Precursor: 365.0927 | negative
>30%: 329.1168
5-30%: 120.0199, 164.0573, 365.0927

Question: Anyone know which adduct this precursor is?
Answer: [M+Cl]-
Question: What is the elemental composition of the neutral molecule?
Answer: C15H15FN6O2
Question: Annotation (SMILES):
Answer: CCn1nnc2c(=O)n(CC(=O)NCc3ccc(F)cc3)cnc21
Question: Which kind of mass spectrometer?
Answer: Orbitrap ID-X
Question: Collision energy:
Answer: NCE 15/20/60 merged
